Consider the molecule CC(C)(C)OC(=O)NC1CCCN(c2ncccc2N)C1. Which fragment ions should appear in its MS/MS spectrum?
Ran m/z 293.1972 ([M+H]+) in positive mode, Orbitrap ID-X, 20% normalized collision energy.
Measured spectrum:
strong (>30%): 237.135 193.145
medium (5-30%): 293.197 176.118
